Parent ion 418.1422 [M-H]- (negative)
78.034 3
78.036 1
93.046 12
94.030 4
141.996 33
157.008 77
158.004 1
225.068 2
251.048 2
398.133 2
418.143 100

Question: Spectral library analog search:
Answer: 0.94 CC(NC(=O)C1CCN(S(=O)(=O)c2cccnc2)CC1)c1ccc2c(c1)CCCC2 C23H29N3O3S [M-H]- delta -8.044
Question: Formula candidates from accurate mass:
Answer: C18H24F3N3O3S (+1.0 ppm), C12H25F3N7O2PS (+3.5 ppm), C13H22ClF4N7O2 (+8.4 ppm), C17H23F6NO4 (-8.7 ppm); 153 CHNOPSFCl formulas within 10 ppm
Question: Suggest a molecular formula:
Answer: C18H24F3N3O3S
Question: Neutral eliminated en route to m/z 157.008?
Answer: C13H18F3NO
Question: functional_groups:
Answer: amide, sulfonamide, pyridine, piperidine, trifluoromethyl
Question: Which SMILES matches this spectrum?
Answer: O=C(NC1CCC(C(F)(F)F)CC1)C1CCN(S(=O)(=O)c2cccnc2)CC1
Question: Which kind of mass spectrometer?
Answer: Bruker timsTOF Pro 2
Question: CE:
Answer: 20/40/60 eV combined
Question: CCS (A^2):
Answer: 189.0
